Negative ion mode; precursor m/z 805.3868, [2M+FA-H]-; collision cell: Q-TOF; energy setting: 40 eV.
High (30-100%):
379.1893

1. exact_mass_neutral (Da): 380.1961
2. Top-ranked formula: C20H24N6O2
3. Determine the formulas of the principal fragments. 379.1893 C20H23N6O2-
